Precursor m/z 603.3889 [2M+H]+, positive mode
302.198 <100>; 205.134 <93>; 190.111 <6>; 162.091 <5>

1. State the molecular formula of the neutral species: C16H23N5O
2. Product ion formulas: 302.198 C16H24N5O+; 205.134 C12H17N2O+; 162.091 C10H12NO+
3. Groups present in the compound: methoxy; tertiary amine; aniline nitrogen; benzene ring; piperazine
4. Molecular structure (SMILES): COc1cccc(N2CCN(Cc3nnc(C)n3C)CC2)c1
5. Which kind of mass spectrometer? Bruker timsTOF Pro 2
6. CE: 20/40/60 eV combined
7. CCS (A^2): 249.9
